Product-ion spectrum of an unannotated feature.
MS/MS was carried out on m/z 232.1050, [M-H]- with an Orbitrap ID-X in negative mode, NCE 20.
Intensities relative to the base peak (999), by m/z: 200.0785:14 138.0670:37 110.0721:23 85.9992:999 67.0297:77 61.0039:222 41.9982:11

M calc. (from [M-H]-): 232.1050 + 1.0073 = 233.1123 Da
We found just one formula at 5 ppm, C7H15N5O4, with -0.5 ppm error and RDBE 3.
Assign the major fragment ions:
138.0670 C6H8N3O-, loss of CH6N2O3
85.9992 CN3O2-, loss of C6H14N2O2
67.0297 C3H3N2-, loss of C4H11N3O4
61.0039 HN2O2-, loss of C7H13N3O2
Possible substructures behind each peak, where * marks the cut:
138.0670 *C(=O)C(N)CCCN=C(*)N
85.9992 *N=C(*)N[N+](=O)[O-]
67.0297 *CCN=C(*)N
61.0039 *N[N+](=O)[O-]
Any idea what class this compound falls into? Amino acids, peptides, and analogues
This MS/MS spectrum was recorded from C(N)(=NCCCC(N)C(=O)OC)N[N+](=O)[O-], which has the formula C7H15N5O4.
